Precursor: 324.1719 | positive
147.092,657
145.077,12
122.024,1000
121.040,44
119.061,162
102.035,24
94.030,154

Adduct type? [M+H]+
What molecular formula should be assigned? C19H21N3O2
Parent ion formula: C19H22N3O2+
Note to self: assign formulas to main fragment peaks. 147.092 C9H11N2+, 122.024 C6H4NO2+, 119.061 C7H7N2+, 94.030 C5H4NO+
Which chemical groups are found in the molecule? amide; pyridine; alkyne
Predicted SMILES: C#Cc1ccnc(N(CC)C(=O)c2cccnc2OCC(C)C)c1
Instrument: Bruker timsTOF Pro 2
Which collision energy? 40 eV
CCS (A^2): 179.5
